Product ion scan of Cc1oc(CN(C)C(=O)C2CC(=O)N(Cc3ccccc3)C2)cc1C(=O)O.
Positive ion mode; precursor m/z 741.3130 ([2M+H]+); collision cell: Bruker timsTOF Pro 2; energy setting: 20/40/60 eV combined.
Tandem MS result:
strong (>30%): 353.150 [C20H21N2O4+] 371.161 [C20H23N2O5+]
medium (5-30%): 91.055 [C7H7+] 139.040 [C7H7O3+] 233.129 [C13H17N2O2+]
weak (<5%): 120.081 [C8H10N+] 211.075 231.114 [C13H15N2O2+] 245.129 [C14H17N2O2+] 741.316
CCS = 259.6
